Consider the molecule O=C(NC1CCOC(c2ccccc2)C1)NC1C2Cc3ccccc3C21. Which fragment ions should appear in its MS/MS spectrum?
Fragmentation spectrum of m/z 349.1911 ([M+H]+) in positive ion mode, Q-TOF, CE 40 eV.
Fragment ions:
74.0603 35
91.0546 12
115.0547 15
117.0702 100
128.0625 39
129.0702 39
143.0857 32
146.0968 17
